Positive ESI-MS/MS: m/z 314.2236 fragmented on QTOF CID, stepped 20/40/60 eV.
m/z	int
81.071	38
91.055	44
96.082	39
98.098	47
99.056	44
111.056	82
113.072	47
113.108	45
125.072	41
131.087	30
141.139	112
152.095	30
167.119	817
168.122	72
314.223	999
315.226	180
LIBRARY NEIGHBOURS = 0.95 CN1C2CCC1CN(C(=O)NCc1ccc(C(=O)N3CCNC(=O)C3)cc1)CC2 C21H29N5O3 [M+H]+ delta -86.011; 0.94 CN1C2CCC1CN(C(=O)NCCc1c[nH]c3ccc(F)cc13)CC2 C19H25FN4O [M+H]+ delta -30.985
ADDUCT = [M+H]+
FORMULA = C19H27N3O
FRAGMENTS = 167.119 C9H15N2O+; 141.139 C8H17N2+; 111.056 C5H7N2O+
DIAGNOSTIC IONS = 91.055 = benzyl/tropylium
GROUPS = tertiary amine, urea, benzene ring, pyrrolidine
SMILES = CN1C2CCC1CN(C(=O)NC1CC(c3ccccc3)C1)CC2
NAME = 9-methyl-N-(3-phenylcyclobutyl)-3,9-diazabicyclo[4.2.1]nonane-3-carboxamide
